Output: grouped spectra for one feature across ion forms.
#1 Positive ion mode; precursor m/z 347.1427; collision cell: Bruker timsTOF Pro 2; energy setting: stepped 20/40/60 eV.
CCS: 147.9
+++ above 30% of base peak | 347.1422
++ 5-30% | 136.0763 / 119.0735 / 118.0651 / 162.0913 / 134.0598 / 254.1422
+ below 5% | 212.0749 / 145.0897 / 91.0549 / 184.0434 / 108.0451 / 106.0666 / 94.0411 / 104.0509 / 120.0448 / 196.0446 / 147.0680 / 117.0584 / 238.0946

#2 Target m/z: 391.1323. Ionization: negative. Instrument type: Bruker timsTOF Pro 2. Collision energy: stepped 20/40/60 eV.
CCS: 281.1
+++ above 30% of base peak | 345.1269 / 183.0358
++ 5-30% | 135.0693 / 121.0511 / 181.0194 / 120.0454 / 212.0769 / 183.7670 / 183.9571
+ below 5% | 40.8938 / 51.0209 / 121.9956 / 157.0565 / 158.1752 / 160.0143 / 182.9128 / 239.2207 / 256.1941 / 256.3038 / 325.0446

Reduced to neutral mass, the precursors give 346.1354 from 347.1427 as [M+H]+, 346.1341 from 391.1323 as [M+HCOO]-.
1. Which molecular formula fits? C18H22N2O3S
2. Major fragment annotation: from the [M+H]+ precursor, 162.0913 C10H12NO+; 136.0763 C8H10NO+; 134.0598 C8H8NO+; 119.0735 C8H9N+; 118.0651 C8H8N+
3. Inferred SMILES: CCS(=O)(=O)c1ccc(N2CCN(c3ccc(O)cc3)CC2)cc1
4. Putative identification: 4-{4-[4-(ethanesulfonyl)phenyl]piperazin-1-yl}phenol
